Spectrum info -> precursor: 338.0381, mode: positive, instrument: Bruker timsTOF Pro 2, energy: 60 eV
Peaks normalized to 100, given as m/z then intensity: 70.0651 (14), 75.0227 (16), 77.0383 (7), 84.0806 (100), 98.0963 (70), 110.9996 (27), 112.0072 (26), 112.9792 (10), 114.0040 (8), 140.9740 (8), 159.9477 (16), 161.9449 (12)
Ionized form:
[M+H]+
Suggest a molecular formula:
C13H17Cl2NO3S
MS2 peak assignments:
159.9477 C6H2Cl2O+; 110.9996 C6H4Cl+; 98.0963 C6H12N+; 84.0806 C5H10N+; 77.0383 C6H5+; 70.0651 C4H8N+
Class-specific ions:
84.0806 = tetrahydropyridinium (piperidine type); 77.0383 = phenyl
Output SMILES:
COc1cc(Cl)c(S(=O)(=O)N2CCCC(C)C2)cc1Cl
Any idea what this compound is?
1-(2,5-dichloro-4-methoxybenzenesulfonyl)-3-methylpiperidine
